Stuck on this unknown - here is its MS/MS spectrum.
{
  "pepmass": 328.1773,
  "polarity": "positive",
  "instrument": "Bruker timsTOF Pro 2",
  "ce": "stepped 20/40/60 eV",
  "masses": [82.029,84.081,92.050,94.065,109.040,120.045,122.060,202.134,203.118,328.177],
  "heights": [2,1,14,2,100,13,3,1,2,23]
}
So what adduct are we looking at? [M+H]+
Enter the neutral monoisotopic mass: 327.1695
What's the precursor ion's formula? C17H22N5O2+
Formula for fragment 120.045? C7H6NO+
Which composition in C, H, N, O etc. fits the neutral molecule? C17H21N5O2
What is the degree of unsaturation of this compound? 10
Candidate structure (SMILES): Cc1ccc(C(=O)N2CCC(NC(=O)c3cnn(C)c3)CC2)cn1
What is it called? 1-methyl-N-[1-(6-methylpyridine-3-carbonyl)piperidin-4-yl]-1H-pyrazole-4-carboxamide
